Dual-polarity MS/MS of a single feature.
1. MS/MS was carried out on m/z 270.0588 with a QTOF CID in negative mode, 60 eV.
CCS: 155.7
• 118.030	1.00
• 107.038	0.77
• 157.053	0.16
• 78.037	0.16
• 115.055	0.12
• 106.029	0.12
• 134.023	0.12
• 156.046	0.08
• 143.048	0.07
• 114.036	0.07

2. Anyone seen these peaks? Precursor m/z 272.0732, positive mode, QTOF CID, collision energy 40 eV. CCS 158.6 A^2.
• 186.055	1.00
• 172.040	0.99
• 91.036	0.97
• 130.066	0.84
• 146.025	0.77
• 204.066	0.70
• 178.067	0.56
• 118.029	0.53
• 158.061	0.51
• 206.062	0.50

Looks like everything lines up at 271.0661 from 270.0588 as [M-H]-, 271.0659 from 272.0732 as [M+H]+ neutral.
Formula: C12H11F2NO4
Fragments: from the [M-H]- precursor, 156.046 C10H6NO-; 134.023 C7H4NO2-; 118.030 C7H4NO-; 107.038 C6H5NO-; 106.029 C6H4NO-
Smiles: O=C(Nc1ccc(O)c(C(=O)O)c1)C1(C)CC1(F)F
